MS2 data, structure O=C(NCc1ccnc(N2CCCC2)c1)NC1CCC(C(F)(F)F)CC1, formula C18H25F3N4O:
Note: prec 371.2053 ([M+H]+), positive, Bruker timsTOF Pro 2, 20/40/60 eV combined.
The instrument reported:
162.0666/192 "C8H8N3O+"; 178.1345/38; 202.0983/132 "C11H12N3O+"; 204.1144/954 "C11H14N3O+"; 371.2075/1000 "C18H26F3N4O+"
CCS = 192.4
